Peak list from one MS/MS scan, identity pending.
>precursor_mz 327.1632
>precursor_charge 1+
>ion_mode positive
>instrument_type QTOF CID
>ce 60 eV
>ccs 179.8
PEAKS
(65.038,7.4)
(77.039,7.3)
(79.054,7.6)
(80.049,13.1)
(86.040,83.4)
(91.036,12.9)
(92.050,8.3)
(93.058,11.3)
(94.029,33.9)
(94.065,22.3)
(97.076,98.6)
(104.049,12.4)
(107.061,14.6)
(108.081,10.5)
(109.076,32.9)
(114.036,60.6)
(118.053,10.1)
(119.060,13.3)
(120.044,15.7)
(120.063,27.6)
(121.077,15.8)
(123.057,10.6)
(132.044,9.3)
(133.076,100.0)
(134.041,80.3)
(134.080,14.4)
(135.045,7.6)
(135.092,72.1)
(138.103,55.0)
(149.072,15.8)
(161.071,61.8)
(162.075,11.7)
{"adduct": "[M+H]+", "formula": "C15H20F2N4O2", "rdbe": "7", "smiles": "Cc1c(C2C(C(=O)N3CCC(F)(F)C3)CC(=O)N2C)cnn1C", "name": "(4S,5S)-4-(3,3-difluoropyrrolidine-1-carbonyl)-5-(1,5-dimethyl-1H-pyrazol-4-yl)-1-methylpyrrolidin-2-one"}
